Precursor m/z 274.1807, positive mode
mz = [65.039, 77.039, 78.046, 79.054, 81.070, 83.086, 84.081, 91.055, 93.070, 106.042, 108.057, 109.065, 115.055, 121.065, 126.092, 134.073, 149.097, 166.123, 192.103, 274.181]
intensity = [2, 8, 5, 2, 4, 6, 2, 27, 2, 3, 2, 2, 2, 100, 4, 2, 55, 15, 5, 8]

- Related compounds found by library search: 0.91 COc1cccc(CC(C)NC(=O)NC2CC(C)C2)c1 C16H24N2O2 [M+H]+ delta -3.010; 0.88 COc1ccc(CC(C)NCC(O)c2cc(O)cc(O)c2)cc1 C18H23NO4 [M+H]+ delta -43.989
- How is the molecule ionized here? [M+H-H2O]+
- Molecular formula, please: C17H25NO3
- Fragment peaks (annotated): 149.097 C10H13O+; 121.065 C8H9O+; 91.055 C7H7+
- Structure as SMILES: COc1cccc(CC(C)NC(=O)CC2(O)CCCC2)c1
- Name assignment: 2-(1-hydroxycyclopentyl)-N-[1-(3-methoxyphenyl)propan-2-yl]acetamide
- MS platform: Bruker timsTOF Pro 2
- Collision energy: stepped 20/40/60 eV
- Collision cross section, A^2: 164.7
